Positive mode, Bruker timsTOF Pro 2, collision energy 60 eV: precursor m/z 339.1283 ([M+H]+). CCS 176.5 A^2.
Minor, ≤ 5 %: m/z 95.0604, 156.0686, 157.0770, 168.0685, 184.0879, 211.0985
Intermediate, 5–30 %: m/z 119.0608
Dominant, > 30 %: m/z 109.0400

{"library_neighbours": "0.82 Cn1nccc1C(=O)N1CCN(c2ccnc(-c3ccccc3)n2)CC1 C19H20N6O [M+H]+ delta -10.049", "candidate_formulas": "C7H21ClF2N8OS (-1.6 ppm), C16H25Cl2FO2 (-1.6 ppm), C18H18N4OS (+2.6 ppm), C7H18ClF3N8O2 (+5.0 ppm), C17H22O5S (+6.6 ppm); 71 CHNOPSFCl formulas within 10 ppm", "formula": "C18H18N4OS", "precursor_ion": "C18H19N4OS+", "name": "1-methyl-N-(2-{4H,5H,6H,7H-thieno[3,2-c]pyridin-5-yl}phenyl)-1H-pyrazole-5-carboxamide", "smiles": "Cn1nccc1C(=O)Nc1ccccc1N1CCc2sccc2C1"}
